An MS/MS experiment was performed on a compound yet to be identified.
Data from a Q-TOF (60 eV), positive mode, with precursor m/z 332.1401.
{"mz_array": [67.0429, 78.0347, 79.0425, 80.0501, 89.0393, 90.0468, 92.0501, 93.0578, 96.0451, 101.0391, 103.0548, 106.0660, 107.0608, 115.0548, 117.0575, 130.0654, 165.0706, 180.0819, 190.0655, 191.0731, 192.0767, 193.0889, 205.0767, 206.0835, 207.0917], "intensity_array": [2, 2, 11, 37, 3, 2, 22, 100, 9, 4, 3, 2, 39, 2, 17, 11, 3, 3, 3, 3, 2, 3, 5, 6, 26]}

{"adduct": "[M+H]+", "formula": "C20H17N3O2", "smiles": "C#Cc1cccc(N(Cc2ccncc2)C(=O)Cc2cc(C)on2)c1", "name": "N-(3-ethynylphenyl)-2-(5-methyl-1,2-oxazol-3-yl)-N-[(pyridin-4-yl)methyl]acetamide"}
